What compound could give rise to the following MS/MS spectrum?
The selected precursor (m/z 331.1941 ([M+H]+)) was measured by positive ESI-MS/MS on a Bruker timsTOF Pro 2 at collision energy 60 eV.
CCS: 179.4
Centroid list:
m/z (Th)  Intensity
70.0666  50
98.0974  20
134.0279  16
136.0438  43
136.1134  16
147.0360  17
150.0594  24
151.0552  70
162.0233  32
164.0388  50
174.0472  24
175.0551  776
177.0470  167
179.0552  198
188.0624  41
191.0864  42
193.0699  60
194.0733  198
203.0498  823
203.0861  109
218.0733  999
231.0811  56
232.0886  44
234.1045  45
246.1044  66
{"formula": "C18H23FN4O", "smiles": "COc1ccc2c(NC3CCN(C4CCCC4)C3)ncnc2c1F"}
